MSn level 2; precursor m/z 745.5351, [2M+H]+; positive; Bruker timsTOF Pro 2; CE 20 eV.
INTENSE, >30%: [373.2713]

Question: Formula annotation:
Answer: C20H32N6O
Question: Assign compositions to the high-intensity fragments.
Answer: 373.2713 C20H33N6O+
